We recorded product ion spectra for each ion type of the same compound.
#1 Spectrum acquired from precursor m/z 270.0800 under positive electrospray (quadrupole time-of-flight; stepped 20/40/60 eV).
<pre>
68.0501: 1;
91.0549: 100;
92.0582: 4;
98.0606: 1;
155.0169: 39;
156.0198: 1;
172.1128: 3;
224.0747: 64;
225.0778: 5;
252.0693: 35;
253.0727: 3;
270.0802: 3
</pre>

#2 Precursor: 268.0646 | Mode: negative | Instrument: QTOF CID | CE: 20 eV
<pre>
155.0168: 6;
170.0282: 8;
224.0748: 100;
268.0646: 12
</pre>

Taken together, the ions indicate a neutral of 269.0727 from 270.0800 as [M+H]+; 269.0719 from 268.0646 as [M-H]-.
Formula: C12H15NO4S
Fragments: from the [M+H]+ precursor, 252.0693 C12H14NO3S+; 224.0747 C11H14NO2S+; 155.0169 C7H7O2S+; 91.0549 C7H7+
Smiles: Cc1cccc(S(=O)(=O)N2CCC(C(=O)O)C2)c1
